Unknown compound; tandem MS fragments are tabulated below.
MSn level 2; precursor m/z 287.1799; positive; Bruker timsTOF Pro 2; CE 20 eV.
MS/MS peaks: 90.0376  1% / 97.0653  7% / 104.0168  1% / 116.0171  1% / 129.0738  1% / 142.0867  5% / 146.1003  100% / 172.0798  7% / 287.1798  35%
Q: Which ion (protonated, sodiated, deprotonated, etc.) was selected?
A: [M+H]+
Q: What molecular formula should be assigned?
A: C14H26N2O2S
Q: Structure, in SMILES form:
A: CC(C)C1CN(C(=O)NCCC2CCCO2)CCS1
Q: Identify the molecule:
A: N-[2-(oxolan-2-yl)ethyl]-2-(propan-2-yl)thiomorpholine-4-carboxamide
